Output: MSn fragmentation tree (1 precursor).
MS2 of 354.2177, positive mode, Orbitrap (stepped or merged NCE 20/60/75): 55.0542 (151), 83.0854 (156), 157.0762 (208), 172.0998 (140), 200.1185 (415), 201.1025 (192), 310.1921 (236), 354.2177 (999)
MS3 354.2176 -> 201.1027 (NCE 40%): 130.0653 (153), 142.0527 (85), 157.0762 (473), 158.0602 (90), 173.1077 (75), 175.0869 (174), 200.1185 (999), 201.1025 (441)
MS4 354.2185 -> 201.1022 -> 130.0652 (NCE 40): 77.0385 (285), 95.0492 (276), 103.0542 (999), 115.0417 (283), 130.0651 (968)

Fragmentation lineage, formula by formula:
C21H28N3O2+ -(C9H15NO)-> C12H13N2O+
Q: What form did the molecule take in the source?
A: [M+H]+
Q: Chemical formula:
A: C21H27N3O2
Q: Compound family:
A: Aminoquinolines and derivatives
Q: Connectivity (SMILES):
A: Cc1cc(N2CCOCC2)nc2ccc(NC(=O)C3CCCCC3)cc12
